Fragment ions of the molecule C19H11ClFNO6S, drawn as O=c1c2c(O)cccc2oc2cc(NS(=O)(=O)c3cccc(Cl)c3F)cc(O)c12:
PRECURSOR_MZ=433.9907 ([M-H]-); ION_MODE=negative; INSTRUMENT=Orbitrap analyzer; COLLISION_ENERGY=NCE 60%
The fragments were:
mz[77.965]=9 [NO2S-],
mz[128.991]=4 [C6H3ClF-],
mz[135.009]=12,
mz[144.986]=8,
mz[199.040]=12 [C12H7O3-],
mz[200.035]=4,
mz[214.027]=100,
mz[240.030]=6 [C13H6NO4-],
mz[241.037]=69 [C13H7NO4-],
mz[242.045]=68 [C13H8NO4-],
mz[258.055]=7,
mz[286.050]=14,
mz[314.045]=27,
mz[334.051]=7,
mz[349.014]=4,
mz[350.021]=33,
mz[355.016]=7,
mz[370.027]=19,
mz[378.006]=8 [C19H8NO6S-],
mz[413.983]=5 [C19H9ClNO6S-]
